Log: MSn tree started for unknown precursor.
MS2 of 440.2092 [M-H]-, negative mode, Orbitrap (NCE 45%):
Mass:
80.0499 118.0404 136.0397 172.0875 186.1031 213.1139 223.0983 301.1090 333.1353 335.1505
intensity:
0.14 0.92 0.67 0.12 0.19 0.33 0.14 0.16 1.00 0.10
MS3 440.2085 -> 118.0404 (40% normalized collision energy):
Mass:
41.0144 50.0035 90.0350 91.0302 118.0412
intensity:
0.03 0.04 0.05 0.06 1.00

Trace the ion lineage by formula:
C26H26N5O2- -(C20H22N2O2)-> C6H4N3-
formula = C26H27N5O2
smiles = COc1ccccc1C(=O)N1CCCC2(C1)Nc1cccnc1N=C2NCc1ccccc1
